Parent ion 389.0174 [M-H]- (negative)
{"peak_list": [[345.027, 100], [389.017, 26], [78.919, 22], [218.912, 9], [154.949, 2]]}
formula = C14H19BrN2O4S
smiles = O=C(O)c1ccc(S(=O)(=O)NCCN2CCCCC2)c(Br)c1
instrument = Bruker timsTOF Pro 2
collision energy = 20/40/60 eV combined
ccs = 180.4
